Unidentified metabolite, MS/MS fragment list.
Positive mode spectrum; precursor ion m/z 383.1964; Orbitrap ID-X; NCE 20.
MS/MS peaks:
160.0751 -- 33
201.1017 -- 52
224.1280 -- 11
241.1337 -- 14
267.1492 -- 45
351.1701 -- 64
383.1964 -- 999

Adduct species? [M+H]+. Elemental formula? C22H26N2O4. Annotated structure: C=CC1CN2CCC3(C(=O)Nc4ccccc43)C2CC1C(=COC)C(=O)OC.
